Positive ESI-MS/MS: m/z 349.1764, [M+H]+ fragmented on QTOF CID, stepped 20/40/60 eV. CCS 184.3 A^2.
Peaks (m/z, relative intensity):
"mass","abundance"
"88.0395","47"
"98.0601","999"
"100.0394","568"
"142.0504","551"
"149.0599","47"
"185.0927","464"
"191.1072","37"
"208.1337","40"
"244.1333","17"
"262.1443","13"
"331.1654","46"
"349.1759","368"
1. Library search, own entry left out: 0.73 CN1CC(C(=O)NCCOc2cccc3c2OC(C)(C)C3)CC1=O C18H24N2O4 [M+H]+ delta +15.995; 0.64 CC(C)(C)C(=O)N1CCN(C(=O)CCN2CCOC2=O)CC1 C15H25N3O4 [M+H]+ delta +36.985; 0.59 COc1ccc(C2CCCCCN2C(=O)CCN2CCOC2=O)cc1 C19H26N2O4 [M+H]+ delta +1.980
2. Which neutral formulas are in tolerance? C18H24N2O5 (+1.7 ppm), C11H22ClFN10 (-2.9 ppm), C13H25ClF4N4 (-3.6 ppm), C12H25N6O4P (+4.7 ppm), C15H25F5O3 (-9.4 ppm); 54 CHNOPSFCl formulas within 10 ppm
3. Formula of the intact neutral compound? C18H24N2O5
4. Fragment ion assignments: 142.0504 C6H8NO3+; 100.0394 C4H6NO2+; 98.0601 C5H8NO+
5. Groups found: amide; carbamate; benzene ring
6. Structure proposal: CC1(C)Cc2cccc(OCCNC(=O)CCN3CCOC3=O)c2O1
